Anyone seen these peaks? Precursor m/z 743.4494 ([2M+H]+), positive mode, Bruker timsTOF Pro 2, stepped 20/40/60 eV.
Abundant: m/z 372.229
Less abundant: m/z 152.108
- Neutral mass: 371.2209
- Give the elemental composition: C21H29N3O3
- Total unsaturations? 9
- SMILES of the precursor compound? C1CN(C2CC2)CCC1C(=O)Nc1ccc(OC)c(N2CCCCC2=O)c1
- What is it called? 1-cyclopropyl-N-[4-methoxy-3-(2-oxopiperidin-1-yl)phenyl]piperidine-4-carboxamide
